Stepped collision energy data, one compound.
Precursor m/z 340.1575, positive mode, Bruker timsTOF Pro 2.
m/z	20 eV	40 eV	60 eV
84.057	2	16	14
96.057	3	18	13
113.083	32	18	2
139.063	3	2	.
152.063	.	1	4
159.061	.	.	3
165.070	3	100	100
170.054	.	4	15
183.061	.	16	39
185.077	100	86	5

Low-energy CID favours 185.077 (C13H10F+), whereas high-energy CID favours 165.070 (C13H9+).
{"adduct": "[M+H]+", "formula": "C18H18FN5O", "smiles": "Cn1ncnc1CNC(=O)NC(c1ccccc1)c1cccc(F)c1", "name": "1-[(3-fluorophenyl)(phenyl)methyl]-3-[(1-methyl-1H-1,2,4-triazol-5-yl)methyl]urea"}
